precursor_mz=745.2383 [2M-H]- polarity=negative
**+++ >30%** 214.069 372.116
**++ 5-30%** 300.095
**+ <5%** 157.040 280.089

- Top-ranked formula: C19H17F2N3O3
- Fragment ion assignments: 372.116 C19H16F2N3O3-; 300.095 C16H12F2N3O-; 214.069 C10H10F2NO2-
- Groups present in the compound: carboxylic acid, amide, benzene ring, pyridine, aryl fluoride
- Output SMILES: O=C(O)CCN(Cc1cccc(F)c1F)C(=O)Cc1c[nH]c2ncccc12
- Known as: 3-{N-[(2,3-difluorophenyl)methyl]-2-{1H-pyrrolo[2,3-b]pyridin-3-yl}acetamido}propanoic acid
- Instrument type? Bruker timsTOF Pro 2
- Which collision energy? 40 eV
- CCS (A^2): 248.8
